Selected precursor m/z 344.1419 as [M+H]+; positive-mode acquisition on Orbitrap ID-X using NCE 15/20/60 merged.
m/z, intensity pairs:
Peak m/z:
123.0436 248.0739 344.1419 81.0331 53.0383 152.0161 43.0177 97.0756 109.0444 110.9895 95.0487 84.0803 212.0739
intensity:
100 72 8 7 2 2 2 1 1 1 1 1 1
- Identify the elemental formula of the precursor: C18H22N3O2S+
- Major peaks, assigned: 248.0739 C13H14NO2S+, 123.0436 C7H7O2+, 81.0331 C5H5O+
- Neutral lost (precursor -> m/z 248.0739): C5H8N2
- So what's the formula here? C18H21N3O2S
- Predicted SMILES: Cc1cc(C)n(C(CNC(=O)c2cc(C)oc2C)c2cccs2)n1
